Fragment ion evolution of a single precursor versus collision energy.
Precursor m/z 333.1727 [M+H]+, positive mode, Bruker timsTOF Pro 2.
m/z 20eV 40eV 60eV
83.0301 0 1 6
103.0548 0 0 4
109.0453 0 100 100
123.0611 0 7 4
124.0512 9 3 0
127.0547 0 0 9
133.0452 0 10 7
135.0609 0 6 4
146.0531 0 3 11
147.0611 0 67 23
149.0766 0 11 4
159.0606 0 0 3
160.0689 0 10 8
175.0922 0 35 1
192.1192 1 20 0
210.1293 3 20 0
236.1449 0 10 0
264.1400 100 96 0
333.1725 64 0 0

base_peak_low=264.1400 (C15H19FNO2+); base_peak_high=109.0453 (C7H6F+)
fragments: 264.1400 C15H19FNO2+; 236.1449 C14H19FNO+; 210.1293 C12H17FNO+; 192.1192 C12H15FN+; 175.0922 C12H12F+; 149.0766 C10H10F+; 147.0611 C10H8F+; 146.0531 C10H7F+
formula: C17H21FN4O2
smiles: n1cncn1CCC(=O)N1CCC(CO)(Cc2ccc(F)cc2)C1
